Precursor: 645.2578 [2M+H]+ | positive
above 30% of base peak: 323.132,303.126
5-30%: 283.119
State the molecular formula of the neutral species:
C15H16F2N4O2
Enter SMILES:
CCC(=O)Nc1cccc(C(=O)Nc2c(C(F)F)n[nH]c2C)c1
Instrument:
Bruker timsTOF Pro 2
Which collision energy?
20 eV
Collision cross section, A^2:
255.2
